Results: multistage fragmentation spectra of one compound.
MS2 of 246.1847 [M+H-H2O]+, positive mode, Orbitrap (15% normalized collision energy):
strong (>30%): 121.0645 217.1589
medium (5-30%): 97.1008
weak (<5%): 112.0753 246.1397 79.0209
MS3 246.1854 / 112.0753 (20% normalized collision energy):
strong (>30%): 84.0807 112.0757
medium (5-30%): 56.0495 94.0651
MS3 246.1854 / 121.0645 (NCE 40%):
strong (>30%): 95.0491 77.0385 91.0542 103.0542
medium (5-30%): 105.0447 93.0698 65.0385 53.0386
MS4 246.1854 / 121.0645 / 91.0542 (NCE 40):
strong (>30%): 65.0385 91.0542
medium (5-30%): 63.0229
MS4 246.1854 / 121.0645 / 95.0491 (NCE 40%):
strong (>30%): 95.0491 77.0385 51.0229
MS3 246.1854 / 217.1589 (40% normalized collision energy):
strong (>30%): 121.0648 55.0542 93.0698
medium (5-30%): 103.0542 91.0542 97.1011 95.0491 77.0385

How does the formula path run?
C16H24NO+, minus C8H15N gives C8H9O+, minus CH2O gives C7H7+
C16H24NO+, minus C8H15N gives C8H9O+, minus C2H2 gives C6H7O+
C16H24NO+, minus CH3N gives C15H21O+
Question: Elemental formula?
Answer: C16H25NO2
Question: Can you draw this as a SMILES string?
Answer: NCCC(O)c1cccc(OCC2CCCCC2)c1
Question: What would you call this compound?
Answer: Emixustat
